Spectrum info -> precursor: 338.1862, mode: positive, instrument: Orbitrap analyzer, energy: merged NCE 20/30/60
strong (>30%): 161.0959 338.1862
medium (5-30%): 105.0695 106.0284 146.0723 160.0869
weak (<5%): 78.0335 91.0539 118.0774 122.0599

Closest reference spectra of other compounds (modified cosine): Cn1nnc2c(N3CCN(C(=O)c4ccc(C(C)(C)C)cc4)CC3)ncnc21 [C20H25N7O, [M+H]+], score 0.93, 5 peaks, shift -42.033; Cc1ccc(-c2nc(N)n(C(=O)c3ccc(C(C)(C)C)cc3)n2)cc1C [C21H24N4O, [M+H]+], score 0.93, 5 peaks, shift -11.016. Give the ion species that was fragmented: [M+H]+. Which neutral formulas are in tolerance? C12H24F5N3O2 (+0.2 ppm), C20H23N3O2 (-0.3 ppm), C11H25FN7O2P (-0.6 ppm), C10H21F2N9O2 (+0.9 ppm), C17H24FN3O3 (-3.7 ppm); 14 CHNOPSFCl formulas within 5 ppm. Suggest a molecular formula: C20H23N3O2. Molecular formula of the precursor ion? C20H24N3O2+. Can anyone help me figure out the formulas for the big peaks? 161.0959 C11H13O+; 160.0869 C9H10N3+; 106.0284 C6H4NO+. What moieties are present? amide, alcohol, benzene ring, pyridine. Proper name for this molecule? 1-(4-tert-butylbenzoyl)-3-methyl-5-(3-pyridinyl)-4,5-dihydro-1H-pyrazol-5-ol. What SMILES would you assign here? CC(C)(C)c1ccc(C(=O)N2N=C(C)CC2(O)c2cccnc2)cc1.
